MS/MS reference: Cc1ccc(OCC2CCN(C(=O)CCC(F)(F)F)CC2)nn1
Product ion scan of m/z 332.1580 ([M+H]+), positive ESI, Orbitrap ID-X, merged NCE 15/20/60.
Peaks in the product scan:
**Tall** 222.110 98.096
**Medium** 111.055
**Short** 332.158 125.021 44.049 81.069
